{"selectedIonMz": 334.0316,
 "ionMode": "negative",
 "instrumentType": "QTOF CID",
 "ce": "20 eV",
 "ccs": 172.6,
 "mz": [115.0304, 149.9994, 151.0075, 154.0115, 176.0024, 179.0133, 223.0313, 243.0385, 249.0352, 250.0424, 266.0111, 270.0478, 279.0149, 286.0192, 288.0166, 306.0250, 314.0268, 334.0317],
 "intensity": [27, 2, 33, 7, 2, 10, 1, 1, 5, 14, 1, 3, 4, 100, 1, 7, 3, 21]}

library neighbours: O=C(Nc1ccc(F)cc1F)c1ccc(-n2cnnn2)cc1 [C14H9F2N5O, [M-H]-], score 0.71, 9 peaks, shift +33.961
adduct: [M-H]-
formula: C14H8ClF2N5O
precursor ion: C14H7ClF2N5O-
fragments: 179.0133 C7H4ClN4-, 154.0115 C7H2F2NO-
smiles: O=C(Nc1ccc(F)cc1F)c1ccc(-n2cnnn2)cc1Cl
